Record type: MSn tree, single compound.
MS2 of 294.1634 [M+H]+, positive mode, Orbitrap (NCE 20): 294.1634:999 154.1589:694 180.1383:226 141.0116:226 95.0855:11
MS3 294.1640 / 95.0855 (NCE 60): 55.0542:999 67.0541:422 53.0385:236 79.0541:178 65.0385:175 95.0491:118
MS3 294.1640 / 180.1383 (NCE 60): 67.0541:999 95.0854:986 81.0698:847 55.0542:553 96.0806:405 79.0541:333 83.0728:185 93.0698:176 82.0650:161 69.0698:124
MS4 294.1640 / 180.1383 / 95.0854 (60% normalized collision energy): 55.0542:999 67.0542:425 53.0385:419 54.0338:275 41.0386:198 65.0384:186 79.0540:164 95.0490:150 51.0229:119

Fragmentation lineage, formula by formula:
C15H24N3OS+, minus C8H13N3OS gives C7H11+
C15H24N3OS+, minus C4H6N2S gives C11H18NO+, minus C4H7NO gives C7H11+
1. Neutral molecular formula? C15H23N3OS
2. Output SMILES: Cc1csc(NC(=O)N2CCCC3(CCCCC3)C2)n1
